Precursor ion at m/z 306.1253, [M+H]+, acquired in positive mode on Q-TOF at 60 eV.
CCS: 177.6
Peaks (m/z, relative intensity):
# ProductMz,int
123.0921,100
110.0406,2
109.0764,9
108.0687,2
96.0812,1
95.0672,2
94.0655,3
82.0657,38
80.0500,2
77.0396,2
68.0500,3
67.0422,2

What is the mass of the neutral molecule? 305.1176. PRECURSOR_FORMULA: C15H17FN3O3+. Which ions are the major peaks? 123.0921 C7H11N2+; 109.0764 C6H9N2+. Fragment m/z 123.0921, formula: C7H11N2+. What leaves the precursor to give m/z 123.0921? C8H6FNO3. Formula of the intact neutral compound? C15H16FN3O3. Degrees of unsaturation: 9. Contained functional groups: carboxylic acid, amide, benzene ring, pyrazole, aryl fluoride. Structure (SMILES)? Cc1nn(C)c(C)c1CC(=O)Nc1cc(C(=O)O)ccc1F. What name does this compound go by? 4-fluoro-3-[2-(1,3,5-trimethyl-1H-pyrazol-4-yl)acetamido]benzoic acid.
